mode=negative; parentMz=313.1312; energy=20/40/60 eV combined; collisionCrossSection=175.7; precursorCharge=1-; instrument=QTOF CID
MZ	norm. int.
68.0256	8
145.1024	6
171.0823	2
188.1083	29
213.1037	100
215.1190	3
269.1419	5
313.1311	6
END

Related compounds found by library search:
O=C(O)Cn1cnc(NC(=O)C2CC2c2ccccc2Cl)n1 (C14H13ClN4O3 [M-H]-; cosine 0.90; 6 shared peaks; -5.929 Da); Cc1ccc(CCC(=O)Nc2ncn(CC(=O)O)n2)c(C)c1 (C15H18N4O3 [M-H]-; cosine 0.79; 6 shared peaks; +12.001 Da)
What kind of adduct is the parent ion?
[M-H]-
Neutral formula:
C16H18N4O3
Precursor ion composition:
C16H17N4O3-
What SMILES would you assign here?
Cc1ccc(C2CC2C(=O)Nc2ncn(CC(=O)O)n2)cc1C
